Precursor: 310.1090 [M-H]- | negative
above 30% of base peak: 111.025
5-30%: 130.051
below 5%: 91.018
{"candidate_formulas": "C15H18FNO5 (-2.0 ppm), C16H19F2NOS (+2.4 ppm), C6H17F4N7OS (+3.6 ppm), C13H17F4NO3 (+5.9 ppm), C13H15F2N5O2 (-10.0 ppm); 43 CHNOPSFCl formulas within 10 ppm", "formula": "C15H18FNO5", "smiles": "C1COCC(C(=O)O)N1C(=O)CCCOc1cccc(F)c1", "instrument": "Bruker timsTOF Pro 2", "collision_energy": "40 eV", "ccs": "246.0"}
